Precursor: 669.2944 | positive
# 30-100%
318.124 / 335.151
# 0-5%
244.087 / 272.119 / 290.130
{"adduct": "[2M+H]+", "neutral_mass": "334.1430", "formula": "C19H18N4O2", "fragments": "335.151 C19H19N4O2+; 318.124 C19H16N3O2+; 290.130 C18H16N3O+", "smiles": "Cc1ccc(C(N)=O)cc1NC1CCN(c2ccc(C#N)cc2)C1=O", "instrument": "Bruker timsTOF Pro 2", "collision_energy": "20/40/60 eV combined", "ccs": "254.6"}
